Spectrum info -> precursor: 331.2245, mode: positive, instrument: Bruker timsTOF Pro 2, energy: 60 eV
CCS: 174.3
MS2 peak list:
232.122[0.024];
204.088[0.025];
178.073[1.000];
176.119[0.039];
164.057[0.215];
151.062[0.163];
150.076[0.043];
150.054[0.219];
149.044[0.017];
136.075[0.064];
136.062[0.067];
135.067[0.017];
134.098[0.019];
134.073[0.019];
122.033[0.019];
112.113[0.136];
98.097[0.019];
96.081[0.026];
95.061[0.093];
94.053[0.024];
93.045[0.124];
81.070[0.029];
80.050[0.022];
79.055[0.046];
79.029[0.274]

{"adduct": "[M+H]+", "formula": "C17H26N6O", "smiles": "C1CCN(c2ccc3n[nH]c(=O)n3n2)CC1CN1CCCCCC1", "name": "6-{3-[(azepan-1-yl)methyl]piperidin-1-yl}-2H,3H-[1,2,4]triazolo[4,3-b]pyridazin-3-one"}
